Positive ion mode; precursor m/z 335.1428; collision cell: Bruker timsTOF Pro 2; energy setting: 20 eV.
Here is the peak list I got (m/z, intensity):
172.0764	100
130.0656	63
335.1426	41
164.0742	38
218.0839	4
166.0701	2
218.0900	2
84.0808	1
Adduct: [M+H]+
Neutral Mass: 334.1351
Precursor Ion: C17H23N2O3S+
Fragments: 218.0839 C9H16NO3S+, 172.0764 C11H10NO+, 164.0742 C6H14NO2S+, 130.0656 C9H8N+
Formula: C17H22N2O3S
Smiles: CCN(C(=O)CCn1ccc2ccccc21)C1CCS(=O)(=O)C1
